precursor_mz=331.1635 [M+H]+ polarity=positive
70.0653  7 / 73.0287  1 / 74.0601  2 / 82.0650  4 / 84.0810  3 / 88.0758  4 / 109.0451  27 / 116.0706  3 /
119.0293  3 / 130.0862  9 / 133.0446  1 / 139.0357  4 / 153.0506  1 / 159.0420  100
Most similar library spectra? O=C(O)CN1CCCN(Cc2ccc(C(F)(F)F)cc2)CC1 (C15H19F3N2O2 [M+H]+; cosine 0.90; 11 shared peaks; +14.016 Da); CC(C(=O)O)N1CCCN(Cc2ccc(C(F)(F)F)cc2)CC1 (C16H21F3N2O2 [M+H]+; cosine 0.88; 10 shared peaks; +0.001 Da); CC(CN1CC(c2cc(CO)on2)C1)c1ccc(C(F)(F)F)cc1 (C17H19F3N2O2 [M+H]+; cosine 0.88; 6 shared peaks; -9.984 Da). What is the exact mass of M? 330.1555. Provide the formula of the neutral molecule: C16H21F3N2O2. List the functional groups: carboxylic acid; tertiary amine; benzene ring; trifluoromethyl. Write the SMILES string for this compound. O=C(O)CCN1CCCN(Cc2ccc(C(F)(F)F)cc2)CC1. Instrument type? Bruker timsTOF Pro 2. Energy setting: 60 eV. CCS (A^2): 172.6.
